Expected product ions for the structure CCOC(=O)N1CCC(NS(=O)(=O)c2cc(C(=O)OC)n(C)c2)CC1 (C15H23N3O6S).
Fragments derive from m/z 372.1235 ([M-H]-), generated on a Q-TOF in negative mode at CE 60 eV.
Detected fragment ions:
m/z;Rel. Int.
77.965;0.26
79.043;0.15
123.033;0.24
137.048;0.11
138.056;1.00
202.018;0.24
217.029;0.70
243.045;0.23
Collision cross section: 196.5
